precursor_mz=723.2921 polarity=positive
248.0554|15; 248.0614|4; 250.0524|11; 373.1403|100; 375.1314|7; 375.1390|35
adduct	[2M+Na]+
formula	C17H23ClN4O2
smiles	O=C(NC1CCCCC1)N1CCN(C(=O)c2cc(Cl)ccn2)CC1
instrument	Bruker timsTOF Pro 2
collision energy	60 eV
ccs	257.4
